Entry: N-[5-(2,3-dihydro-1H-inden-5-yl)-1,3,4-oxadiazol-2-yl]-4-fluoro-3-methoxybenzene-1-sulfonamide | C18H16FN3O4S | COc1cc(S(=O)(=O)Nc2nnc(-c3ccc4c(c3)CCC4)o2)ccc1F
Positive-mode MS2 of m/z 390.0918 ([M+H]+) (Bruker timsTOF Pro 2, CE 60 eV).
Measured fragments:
77.0388	0.51 C6H5+
95.0295	1.00 C6H4F+
110.0165	0.52
117.0702	0.42 C9H9+
125.0401	0.42 C7H6FO+
157.0763	0.35 C10H9N2+
158.0842	0.46 C10H10N2+
200.0826	0.64
CCS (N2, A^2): 195.5
